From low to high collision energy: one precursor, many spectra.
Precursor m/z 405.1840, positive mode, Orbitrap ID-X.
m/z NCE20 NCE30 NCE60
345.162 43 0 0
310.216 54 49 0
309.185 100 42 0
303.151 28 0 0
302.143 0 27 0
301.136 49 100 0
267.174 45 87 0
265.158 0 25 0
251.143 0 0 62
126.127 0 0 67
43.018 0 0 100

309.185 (C21H25O2+) is most intense at low collision energy but is overtaken by 43.018 (C2H3O+) at high collision energy.
{"adduct": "[M+H]+", "formula": "C23H29ClO4", "smiles": "CC(=O)OC1(C(C)=O)CCC2C3C=C(Cl)C4=CC(=O)CCC4(C)C3CCC21C", "name": "chlormadinone acetate"}
